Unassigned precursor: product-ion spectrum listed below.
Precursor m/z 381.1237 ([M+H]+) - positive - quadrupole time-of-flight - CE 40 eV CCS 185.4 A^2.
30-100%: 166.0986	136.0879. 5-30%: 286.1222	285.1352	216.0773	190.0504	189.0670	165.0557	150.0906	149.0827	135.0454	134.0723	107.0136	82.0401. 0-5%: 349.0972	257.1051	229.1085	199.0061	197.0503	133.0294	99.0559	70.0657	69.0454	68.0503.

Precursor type [M+H]+; M(neutral) = 381.1237 - 1.0073 = 380.1164 Da.
Taking C16H20N4O5S from the 149 candidates at 10 ppm (+2.6 ppm error, RDBE 9).
Identify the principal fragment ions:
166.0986 C8H12N3O+, loss of C8H9NO4S
136.0879 C7H10N3+, loss of C9H11NO5S
135.0454 C8H7O2+, loss of C8H14N4O3S
134.0723 C7H8N3+, loss of C9H13NO5S
107.0136 C6H3O2+, loss of C10H18N4O3S
Portions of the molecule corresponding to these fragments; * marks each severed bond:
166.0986 *C1CCCn2nc(COC)nc21
136.0879 *Cc1nc2n(n1)CCCC2*
135.0454 *c1cccc2c1OCCO2
134.0723 *Cc1nc2n(n1)CCCC2*
It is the C16H20N4O5S compound drawn as COCc1nc2n(n1)CCCC2NS(=O)(=O)c1cccc2c1OCCO2.
